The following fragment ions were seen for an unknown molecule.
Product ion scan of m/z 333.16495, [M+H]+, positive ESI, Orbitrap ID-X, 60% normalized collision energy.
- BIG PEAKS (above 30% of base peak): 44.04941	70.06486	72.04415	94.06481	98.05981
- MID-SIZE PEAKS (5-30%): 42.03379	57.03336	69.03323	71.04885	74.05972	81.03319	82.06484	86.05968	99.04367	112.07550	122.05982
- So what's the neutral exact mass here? 332.1584
- State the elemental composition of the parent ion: C14H25N2O7+
- What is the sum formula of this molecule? C14H24N2O7
- Total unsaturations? 4
- Molecule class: Organoheterocyclic compounds > Dioxanes > 1,4-dioxanes
- Molecule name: Spectinomycin
- Output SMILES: CNC1C(O)C(NC)C2OC3(O)C(=O)CC(C)OC3OC2C1O
